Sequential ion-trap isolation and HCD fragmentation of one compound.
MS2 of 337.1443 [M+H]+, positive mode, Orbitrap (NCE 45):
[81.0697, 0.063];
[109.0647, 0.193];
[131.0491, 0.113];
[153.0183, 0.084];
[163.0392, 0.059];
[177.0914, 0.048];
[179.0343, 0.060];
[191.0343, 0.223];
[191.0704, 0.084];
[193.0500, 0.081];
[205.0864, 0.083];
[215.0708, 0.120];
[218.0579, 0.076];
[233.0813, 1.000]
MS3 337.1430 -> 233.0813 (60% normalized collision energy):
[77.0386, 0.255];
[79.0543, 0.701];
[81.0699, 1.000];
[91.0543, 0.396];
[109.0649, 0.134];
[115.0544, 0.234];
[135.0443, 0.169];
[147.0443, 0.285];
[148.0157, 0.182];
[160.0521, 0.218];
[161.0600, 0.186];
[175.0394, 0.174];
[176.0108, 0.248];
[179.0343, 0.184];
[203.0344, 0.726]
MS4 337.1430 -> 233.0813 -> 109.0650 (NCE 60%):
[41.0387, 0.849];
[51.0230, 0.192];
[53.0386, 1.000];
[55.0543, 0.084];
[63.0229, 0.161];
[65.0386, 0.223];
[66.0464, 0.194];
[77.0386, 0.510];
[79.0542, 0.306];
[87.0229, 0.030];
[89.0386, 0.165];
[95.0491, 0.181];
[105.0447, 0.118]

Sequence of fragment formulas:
C21H21O4+ -(C8H8)-> C13H13O4+ -(C6H4O3)-> C7H9O+
formula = C21H20O4
smiles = COc1cc2c(c3c1C(=O)CC(c1ccccc1)O3)C1C(O2)C1(C)C
